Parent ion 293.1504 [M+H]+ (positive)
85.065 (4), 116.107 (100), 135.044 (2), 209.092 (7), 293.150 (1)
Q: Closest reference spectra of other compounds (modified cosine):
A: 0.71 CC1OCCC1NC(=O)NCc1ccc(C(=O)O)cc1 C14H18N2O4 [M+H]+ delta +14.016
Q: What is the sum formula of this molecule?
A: C15H20N2O4
Q: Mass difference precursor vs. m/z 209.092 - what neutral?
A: C5H8O
Q: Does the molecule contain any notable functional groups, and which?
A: carboxylic acid; urea; benzene ring
Q: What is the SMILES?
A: CN(C(=O)NCc1ccc(C(=O)O)cc1)C1CCOCC1
Q: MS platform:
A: Bruker timsTOF Pro 2
Q: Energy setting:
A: 20 eV
Q: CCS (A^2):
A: 174.2
